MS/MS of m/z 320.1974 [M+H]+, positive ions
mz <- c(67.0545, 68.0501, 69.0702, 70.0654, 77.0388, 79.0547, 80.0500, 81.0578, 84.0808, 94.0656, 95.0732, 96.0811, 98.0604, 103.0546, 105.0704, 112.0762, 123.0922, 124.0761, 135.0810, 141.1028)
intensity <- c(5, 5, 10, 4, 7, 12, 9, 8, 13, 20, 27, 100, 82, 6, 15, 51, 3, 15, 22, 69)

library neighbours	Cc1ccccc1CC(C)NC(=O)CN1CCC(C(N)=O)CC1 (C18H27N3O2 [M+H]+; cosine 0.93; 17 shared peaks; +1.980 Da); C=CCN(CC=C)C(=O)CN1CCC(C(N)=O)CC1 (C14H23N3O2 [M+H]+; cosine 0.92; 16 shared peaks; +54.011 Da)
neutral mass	319.1896
candidate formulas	C10H25N9OS (-0.5 ppm), C17H25N3O3 (+1.7 ppm), C12H25F4N3O2 (+5.7 ppm), C15H22FN7 (-6.1 ppm); 16 CHNOPSFCl formulas within 10 ppm
formula	C17H25N3O3
precursor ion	C17H26N3O3+
fragments	141.1028 C7H13N2O+; 112.0762 C6H10NO+; 98.0604 C5H8NO+; 96.0811 C6H10N+; 95.0732 C6H9N+
groups	amide; methoxy; tertiary amine; benzene ring; piperidine
smiles	COc1ccc(CCNC(=O)CN2CCC(C(N)=O)CC2)cc1
name	1-({[2-(4-methoxyphenyl)ethyl]carbamoyl}methyl)piperidine-4-carboxamide
instrument	Bruker timsTOF Pro 2
collision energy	60 eV
ccs	177.2
